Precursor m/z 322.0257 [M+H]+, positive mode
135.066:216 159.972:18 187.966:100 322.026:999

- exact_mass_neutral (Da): 321.0184
- From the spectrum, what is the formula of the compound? C13H9Cl2N5O
- Write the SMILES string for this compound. Cc1nnc2ccc(C(=O)Nc3cccc(Cl)c3Cl)nn12
- Exam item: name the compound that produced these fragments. N-(2,3-Dichlorophenyl)-3-methyl-[1,2,4]triazolo[4,3-b]pyridazine-6-carboxamide
- MS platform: Orbitrap ID-X
- Energy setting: 20% (normalized)
